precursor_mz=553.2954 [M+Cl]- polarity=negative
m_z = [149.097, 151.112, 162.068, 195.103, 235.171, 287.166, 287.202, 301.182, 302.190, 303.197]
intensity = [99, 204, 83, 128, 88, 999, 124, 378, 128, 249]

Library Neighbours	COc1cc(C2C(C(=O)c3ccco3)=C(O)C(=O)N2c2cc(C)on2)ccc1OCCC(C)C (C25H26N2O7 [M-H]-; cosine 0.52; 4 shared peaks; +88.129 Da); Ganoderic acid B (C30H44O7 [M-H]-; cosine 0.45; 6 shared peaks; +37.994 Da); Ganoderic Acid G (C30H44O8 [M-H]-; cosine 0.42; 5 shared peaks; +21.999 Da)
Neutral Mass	518.3244
Formula	C30H46O7
Fragments	303.197 C19H27O3-, 302.190 C19H26O3-, 301.182 C19H25O3-, 287.166 C18H23O3-, 151.112 C10H15O-
Np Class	Terpenoids > Triterpenoids > Lanostane, Tirucallane and Euphane triterpenoids
Name	Ganoderic Acid C2
Smiles	CC(CC(=O)CC(C)C1CC(O)C2(C)C3=C(C(=O)CC12C)C1(C)CCC(O)C(C)(C)C1CC3O)C(=O)O
Instrument	Orbitrap ID-X
Collision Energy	NCE 60%
